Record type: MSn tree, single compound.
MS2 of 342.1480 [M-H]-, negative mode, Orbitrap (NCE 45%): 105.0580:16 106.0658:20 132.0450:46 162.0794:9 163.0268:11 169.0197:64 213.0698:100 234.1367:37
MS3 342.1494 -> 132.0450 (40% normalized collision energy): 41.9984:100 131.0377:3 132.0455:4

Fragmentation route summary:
C15H24N3O4S- -(C7H18N2O3S)-> C8H6NO-
Give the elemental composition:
C15H25N3O4S
Inferred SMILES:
COCCCN(C)C(=O)Nc1ccc(S(=O)(=O)N(C)C)c(C)c1
